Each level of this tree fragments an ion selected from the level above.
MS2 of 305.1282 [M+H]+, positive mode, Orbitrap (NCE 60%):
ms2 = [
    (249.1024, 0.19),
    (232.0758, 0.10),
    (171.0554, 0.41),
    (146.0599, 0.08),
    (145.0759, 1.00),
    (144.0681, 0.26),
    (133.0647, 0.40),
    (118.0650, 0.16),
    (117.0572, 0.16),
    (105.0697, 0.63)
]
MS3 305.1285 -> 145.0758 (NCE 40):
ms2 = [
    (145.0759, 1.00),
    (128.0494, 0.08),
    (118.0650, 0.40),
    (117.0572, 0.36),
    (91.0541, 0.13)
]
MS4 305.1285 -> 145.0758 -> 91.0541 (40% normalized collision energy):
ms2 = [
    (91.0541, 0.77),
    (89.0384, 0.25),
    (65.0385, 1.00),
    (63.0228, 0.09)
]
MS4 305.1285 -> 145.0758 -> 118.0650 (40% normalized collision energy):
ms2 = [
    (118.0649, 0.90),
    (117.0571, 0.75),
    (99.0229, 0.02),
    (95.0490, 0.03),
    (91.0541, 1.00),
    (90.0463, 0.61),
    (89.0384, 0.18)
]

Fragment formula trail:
C19H17N2O2+ -(C10H8O2)-> C9H9N2+ -(C2H2N2)-> C7H7+
C19H17N2O2+ -(C10H8O2)-> C9H9N2+ -(CHN)-> C8H8N+
{"formula": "C19H16N2O2", "smiles": "O=C(Nc1cnc2ccccc2c1)C1CCOc2ccccc21", "name": "N-(quinolin-3-yl)-3,4-dihydro-2H-1-benzopyran-4-carboxamide"}
